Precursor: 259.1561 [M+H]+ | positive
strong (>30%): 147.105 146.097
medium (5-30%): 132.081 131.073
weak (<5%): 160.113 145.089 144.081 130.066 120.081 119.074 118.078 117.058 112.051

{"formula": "C14H18N4O", "fragments": "147.105 C10H13N+; 146.097 C10H12N+; 132.081 C9H10N+; 131.073 C9H9N+; 130.066 C9H8N+; 120.081 C8H10N+", "smiles": "n1(C)nc(CN2CCCc3cc(C)ccc32)[nH]c1=O", "instrument": "Bruker timsTOF Pro 2", "collision_energy": "40 eV", "ccs": "161.7"}
